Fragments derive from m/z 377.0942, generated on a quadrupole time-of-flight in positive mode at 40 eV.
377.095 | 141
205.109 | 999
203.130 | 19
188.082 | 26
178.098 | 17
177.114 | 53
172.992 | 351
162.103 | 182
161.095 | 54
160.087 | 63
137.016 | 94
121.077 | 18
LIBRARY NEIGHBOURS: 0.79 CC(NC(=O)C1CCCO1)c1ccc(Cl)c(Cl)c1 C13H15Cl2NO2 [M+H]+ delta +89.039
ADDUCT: [M+H]+
FORMULA: C18H18Cl2N4O
PRECURSOR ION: C18H19Cl2N4O+
FRAGMENTS: 205.109 C10H13N4O+, 172.992 C8H7Cl2+, 162.103 C9H12N3+
SMILES: N(C(=O)c1cc(C)nc2c1c(C)nn2C)C(C)c1ccc(Cl)cc1Cl
